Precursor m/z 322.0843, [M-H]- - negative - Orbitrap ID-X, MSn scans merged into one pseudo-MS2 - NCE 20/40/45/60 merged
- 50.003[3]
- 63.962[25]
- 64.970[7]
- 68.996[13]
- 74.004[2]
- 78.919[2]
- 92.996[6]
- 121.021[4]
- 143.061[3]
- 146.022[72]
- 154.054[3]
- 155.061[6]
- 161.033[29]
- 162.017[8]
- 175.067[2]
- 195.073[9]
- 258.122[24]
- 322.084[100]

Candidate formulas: C12H16F3N3O2S (+0.1 ppm), C11H18ClF4NO3 (+1.4 ppm), C8H20Cl2FN5O3 (-3.5 ppm); 29 CHNOPSFCl formulas within 5 ppm. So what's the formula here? C12H16F3N3O2S. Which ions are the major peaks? 146.022 C6H3F3N-; 68.996 CF3-; 64.970 HO2S-; 63.962 O2S-. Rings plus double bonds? 5. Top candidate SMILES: CN1CCC(NS(=O)(=O)c2cccnc2C(F)(F)F)CC1.
